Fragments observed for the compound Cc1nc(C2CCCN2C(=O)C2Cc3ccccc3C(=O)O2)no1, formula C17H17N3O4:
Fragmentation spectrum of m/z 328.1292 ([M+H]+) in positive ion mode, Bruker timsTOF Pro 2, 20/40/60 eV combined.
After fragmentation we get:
# m/z (Th),Relative intensity,Ion
70.0653,44,C4H8N+
77.0387,3,C6H5+
91.0547,59,C7H7+
96.0446,3,C5H6NO+
103.0546,8,C8H7+
119.0497,100,C8H7O+
128.0501,4,C9H6N+
131.0496,18,C9H7O+
133.0289,10,C8H5O2+
140.0823,5,C6H10N3O+
147.0446,34,C9H7O2+
154.0977,4,C7H12N3O+
175.0396,7,C10H7O3+
244.0973,63,C14H14NO3+
268.1091,3,C15H14N3O2+
328.1287,13,C17H18N3O4+
CCS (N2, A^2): 170.7
